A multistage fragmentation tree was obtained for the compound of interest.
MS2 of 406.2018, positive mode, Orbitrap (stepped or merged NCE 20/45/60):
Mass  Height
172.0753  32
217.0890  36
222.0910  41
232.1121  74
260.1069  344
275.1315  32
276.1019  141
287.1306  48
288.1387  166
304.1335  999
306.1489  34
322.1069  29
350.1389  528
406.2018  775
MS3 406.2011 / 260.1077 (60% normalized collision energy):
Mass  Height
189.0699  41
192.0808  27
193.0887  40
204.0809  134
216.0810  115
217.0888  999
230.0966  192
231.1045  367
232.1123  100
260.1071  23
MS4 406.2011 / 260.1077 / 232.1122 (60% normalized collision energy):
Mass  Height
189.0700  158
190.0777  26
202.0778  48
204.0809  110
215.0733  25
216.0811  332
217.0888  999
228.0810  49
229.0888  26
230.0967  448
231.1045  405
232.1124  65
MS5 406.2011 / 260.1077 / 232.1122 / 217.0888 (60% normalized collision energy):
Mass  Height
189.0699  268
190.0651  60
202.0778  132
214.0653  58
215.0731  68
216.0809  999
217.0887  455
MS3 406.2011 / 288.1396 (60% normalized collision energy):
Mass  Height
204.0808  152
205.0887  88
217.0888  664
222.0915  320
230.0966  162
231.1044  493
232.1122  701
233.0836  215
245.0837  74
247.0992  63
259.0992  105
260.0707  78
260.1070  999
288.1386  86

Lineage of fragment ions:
C25H28NO4+, minus C7H14O3 gives C18H14NO+, minus CO gives C17H14N+, minus CH3 gives C16H11N+
C25H28NO4+, minus C5H10O3 gives C20H18NO+
1. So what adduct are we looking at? [M+H]+
2. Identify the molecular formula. C25H27NO4
3. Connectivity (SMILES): n1c(C)c(C(OC(C)(C)C)C(=O)O)c(-c2ccc3c(c2)CCCO3)c2ccccc12
